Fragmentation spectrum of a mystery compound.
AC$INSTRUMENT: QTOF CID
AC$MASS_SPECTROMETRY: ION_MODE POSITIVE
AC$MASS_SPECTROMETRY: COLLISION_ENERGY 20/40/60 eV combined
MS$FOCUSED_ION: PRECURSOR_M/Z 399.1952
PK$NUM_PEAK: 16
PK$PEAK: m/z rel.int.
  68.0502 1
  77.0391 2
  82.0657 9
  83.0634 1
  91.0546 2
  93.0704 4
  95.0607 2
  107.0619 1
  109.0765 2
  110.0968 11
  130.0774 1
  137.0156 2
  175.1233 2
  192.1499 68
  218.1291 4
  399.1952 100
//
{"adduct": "[M+H]+", "precursor_ion": "C22H28ClN4O+", "formula": "C22H27ClN4O", "groups": "urea, benzene ring, piperidine, pyrrolidine, pyrazole, aryl chloride", "smiles": "Cn1nccc1C1CC2CCC(C1)N2C(=O)NCC1(c2ccc(Cl)cc2)CC1"}
